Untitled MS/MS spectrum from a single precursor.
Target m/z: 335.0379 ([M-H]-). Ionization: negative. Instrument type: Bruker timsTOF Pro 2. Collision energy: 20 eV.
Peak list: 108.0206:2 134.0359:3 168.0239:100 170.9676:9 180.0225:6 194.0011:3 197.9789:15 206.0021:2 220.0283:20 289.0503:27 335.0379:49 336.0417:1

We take [M-H]-, so the intact neutral weighs 335.0379 + 1.0073 = 336.0452 Da.
Accurate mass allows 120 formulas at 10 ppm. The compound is C14H13ClN4O2S (+1.2 ppm, 10 rings plus double bonds).
Explained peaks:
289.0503 C13H10ClN4O2-, loss of CH2S
197.9789 C8H5ClNOS-, loss of C6H7N3O
180.0225 C9H7ClNO-, loss of C5H5N3OS
168.0239 C6H6N3OS-, loss of C8H6ClNO
134.0359 C6H4N3O-, loss of C8H8ClNOS
Parts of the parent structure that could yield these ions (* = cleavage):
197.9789 *SCN(*)C(=O)c1ccc(Cl)cc1
168.0239 *SCC(*)C(=O)Nc1cn[nH]c1
134.0359 *CC(*)C(=O)Nc1cn[nH]c1
The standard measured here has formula C14H13ClN4O2S and structure O=C(Nc1cn[nH]c1)C1CSCN1C(=O)c1ccc(Cl)cc1.
